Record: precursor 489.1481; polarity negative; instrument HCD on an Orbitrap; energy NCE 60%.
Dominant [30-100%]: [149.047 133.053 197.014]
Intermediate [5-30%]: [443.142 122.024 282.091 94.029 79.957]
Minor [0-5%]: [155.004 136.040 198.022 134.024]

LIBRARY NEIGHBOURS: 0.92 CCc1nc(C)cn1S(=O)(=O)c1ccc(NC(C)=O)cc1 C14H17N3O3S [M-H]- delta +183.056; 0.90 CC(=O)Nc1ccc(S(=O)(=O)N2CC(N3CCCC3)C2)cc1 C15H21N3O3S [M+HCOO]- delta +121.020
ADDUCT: [M+HCOO]-
FORMULA: C18H28N4O5S2
PRECURSOR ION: C19H29N4O7S2-
FRAGMENTS: 443.142 C18H27N4O5S2-, 282.091 C12H16N3O3S-, 79.957 O3S-
NEUTRAL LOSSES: CH2O2 (formic acid from the adduct) to 443.142
SMILES: CC(=O)Nc1ccc(S(=O)(=O)N2CCN(S(=O)(=O)N3CCCCCC3)CC2)cc1
